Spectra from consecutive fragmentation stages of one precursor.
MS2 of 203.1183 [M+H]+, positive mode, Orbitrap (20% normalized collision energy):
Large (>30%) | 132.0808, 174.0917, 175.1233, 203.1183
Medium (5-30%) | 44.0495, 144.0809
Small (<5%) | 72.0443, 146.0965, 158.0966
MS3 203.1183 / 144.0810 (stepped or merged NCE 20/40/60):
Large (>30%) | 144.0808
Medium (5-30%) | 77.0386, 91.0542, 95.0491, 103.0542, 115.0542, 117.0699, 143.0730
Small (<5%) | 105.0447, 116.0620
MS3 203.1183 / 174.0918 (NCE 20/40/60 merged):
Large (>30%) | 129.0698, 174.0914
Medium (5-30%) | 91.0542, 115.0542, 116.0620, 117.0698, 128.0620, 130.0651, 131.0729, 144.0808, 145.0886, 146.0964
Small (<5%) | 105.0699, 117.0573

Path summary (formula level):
C12H15N2O+, minus C2H5NO gives C10H10N+
C12H15N2O+, minus CH3N gives C11H12NO+
- Formula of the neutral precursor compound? C12H14N2O
- Please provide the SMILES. O=C1CNCC2c3ccccc3CCN12
- Assigned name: L-Praziquanamine
